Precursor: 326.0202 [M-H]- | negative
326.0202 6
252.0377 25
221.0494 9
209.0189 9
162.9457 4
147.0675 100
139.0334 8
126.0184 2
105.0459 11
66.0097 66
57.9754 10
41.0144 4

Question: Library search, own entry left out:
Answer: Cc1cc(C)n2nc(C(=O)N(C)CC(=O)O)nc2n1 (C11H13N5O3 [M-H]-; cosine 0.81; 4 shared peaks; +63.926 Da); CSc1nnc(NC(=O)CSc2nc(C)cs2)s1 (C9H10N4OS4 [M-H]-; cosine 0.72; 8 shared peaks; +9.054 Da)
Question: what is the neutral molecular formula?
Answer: C11H13N5OS3
Question: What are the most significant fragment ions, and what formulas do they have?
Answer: 252.0377 C9H10N5S2-, 139.0334 C6H7N2S-, 105.0459 C6H5N2-, 57.9754 CNS-
Question: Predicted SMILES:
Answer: CSc1nnc(NC(=O)CSc2nc(C)cc(C)n2)s1
Question: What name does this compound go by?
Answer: 2-[(4,6-dimethylpyrimidin-2-yl)sulfanyl]-N-[5-(methylsulfanyl)-1,3,4-thiadiazol-2-yl]acetamide
Question: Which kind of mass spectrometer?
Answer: Orbitrap ID-X, MSn scans merged into one pseudo-MS2
Question: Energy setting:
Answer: stepped or merged NCE 20/30/40/60
